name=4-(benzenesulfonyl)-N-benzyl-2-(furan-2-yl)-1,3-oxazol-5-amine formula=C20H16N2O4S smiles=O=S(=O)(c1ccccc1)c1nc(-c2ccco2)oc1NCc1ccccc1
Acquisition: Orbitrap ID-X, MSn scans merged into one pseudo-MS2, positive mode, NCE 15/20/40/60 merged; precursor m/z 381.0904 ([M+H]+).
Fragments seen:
Large, over 30%: m/z 51.0229 [C4H3+],77.0385 [C6H5+],91.0541 [C7H7+],95.0126,97.0105 [C5H5S+],125.0053 [C6H5OS+],149.0345 [C7H5N2O2+],240.0892 [C14H12N2O2+]
